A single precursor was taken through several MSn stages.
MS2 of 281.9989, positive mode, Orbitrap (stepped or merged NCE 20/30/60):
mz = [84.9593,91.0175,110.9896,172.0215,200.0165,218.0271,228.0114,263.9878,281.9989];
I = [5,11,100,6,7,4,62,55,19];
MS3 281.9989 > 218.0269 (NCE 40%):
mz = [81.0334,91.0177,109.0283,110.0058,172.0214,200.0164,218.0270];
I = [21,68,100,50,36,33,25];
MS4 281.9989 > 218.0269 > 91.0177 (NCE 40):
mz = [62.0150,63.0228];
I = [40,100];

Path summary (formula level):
C12H9ClNO3S+ -(CHClO)-> C11H8NO2S+ -(C5H5NOS)-> C6H3O+
Question: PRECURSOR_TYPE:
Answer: [M+H]+
Question: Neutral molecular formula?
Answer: C12H8ClNO3S
Question: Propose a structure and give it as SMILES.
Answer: O=C(O)c1ccc(Cl)c(NC(=O)c2cccs2)c1
Question: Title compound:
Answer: 4-chloro-3-(thiophene-2-amido)benzoic acid
